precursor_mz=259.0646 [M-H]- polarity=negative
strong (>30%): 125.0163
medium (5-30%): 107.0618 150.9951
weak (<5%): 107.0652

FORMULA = C14H13ClN2O
SMILES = Cc1ncccc1NC(=O)Cc1ccc(Cl)cc1
INSTRUMENT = Bruker timsTOF Pro 2
COLLISION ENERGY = 40 eV
CCS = 161.6
